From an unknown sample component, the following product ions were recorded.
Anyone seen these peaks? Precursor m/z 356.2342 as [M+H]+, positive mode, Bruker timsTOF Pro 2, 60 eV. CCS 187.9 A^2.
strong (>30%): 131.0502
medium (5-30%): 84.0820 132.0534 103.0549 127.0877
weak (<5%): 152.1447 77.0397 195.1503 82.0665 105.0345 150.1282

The [M+H]+ assignment implies a neutral mass of 356.2342 - 1.0073 = 355.2269 Da.
Mass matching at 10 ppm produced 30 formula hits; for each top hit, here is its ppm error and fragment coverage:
C21H29N3O2 +2.7 ppm, 95%
C18H33ClF3N +4.4 ppm, 78%
C16H30ClN7 +5.1 ppm, 92%
C14H26FN9O +7.0 ppm, 95%
C18H30F5N -8.2 ppm, 81%
Tie-break: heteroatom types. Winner C21H29N3O2 (+2.7 ppm, RDBE 9); runner-up C14H26FN9O needs more element kinds.
Diagnostic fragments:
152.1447 C10H18N+, loss of C11H12N2O2
131.0502 C9H7O+, loss of C12H23N3O
127.0877 C6H11N2O+, loss of C15H19NO
103.0549 C8H7+, loss of C13H23N3O2
84.0820 C5H10N+, loss of C16H20N2O2; tetrahydropyridinium (piperidine type)
Taken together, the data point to C1CCCC1N1CCC(NC(=O)N(C)Cc2cc3ccccc3o2)CC1 (C21H29N3O2).
